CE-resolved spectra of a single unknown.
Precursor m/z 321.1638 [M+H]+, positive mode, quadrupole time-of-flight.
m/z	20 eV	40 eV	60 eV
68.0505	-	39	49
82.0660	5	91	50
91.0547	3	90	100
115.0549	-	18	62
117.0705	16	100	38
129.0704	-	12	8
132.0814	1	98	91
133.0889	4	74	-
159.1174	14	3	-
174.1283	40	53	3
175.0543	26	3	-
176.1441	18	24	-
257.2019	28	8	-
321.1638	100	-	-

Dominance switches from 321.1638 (C17H25N2O2S+) to 91.0547 (C7H7+) across the collision energy range.
1. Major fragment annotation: 176.1441 C12H18N+, 174.1283 C12H16N+, 159.1174 C12H15+, 133.0889 C9H11N+, 132.0814 C9H10N+, 129.0704 C10H9+, 117.0705 C9H9+, 115.0549 C9H7+
2. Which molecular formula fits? C17H24N2O2S
3. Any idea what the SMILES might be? CC1CN(S(=O)(=O)CCCCC#N)CCC1c1ccccc1
